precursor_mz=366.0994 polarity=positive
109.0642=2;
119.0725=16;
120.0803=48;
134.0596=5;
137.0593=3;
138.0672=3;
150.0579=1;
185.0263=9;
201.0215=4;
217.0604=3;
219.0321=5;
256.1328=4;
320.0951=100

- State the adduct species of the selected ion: [M+H]+
- Neutral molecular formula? C17H19NO6S
- Best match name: N-[(2,5-dimethoxyphenyl)sulfonyl]phenylalanine
- Inferred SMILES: COc1ccc(OC)c(S(=O)(=O)NC(Cc2ccccc2)C(=O)O)c1
- Which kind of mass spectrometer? Orbitrap ID-X
- CE: NCE 15
